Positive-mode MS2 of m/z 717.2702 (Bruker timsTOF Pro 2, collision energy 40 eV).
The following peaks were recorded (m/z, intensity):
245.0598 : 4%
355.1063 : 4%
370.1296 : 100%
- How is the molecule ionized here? [2M+Na]+
- What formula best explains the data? C18H22ClN3O2
- Formula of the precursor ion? C36H44Cl2N6NaO4+
- SMILES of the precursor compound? Cc1nn(C)c(C)c1OCC(=O)N1CCC(c2ccc(Cl)cc2)C1
- What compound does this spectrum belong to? 1-[3-(4-chlorophenyl)pyrrolidin-1-yl]-2-[(1,3,5-trimethyl-1H-pyrazol-4-yl)oxy]ethan-1-one
